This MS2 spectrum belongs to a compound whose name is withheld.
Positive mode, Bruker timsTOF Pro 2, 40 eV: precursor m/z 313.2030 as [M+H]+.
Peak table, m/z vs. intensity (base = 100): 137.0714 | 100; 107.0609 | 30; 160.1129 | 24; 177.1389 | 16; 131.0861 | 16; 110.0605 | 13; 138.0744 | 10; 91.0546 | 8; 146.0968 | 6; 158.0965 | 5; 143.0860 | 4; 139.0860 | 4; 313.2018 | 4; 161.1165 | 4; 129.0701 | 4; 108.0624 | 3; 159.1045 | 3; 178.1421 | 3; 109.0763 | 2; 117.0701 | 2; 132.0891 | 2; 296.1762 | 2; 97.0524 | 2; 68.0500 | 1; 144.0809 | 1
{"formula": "C18H24N4O", "smiles": "C1C(CN)C(c2ccccc2)CN1Cc1n[nH]c2c1COCC2"}
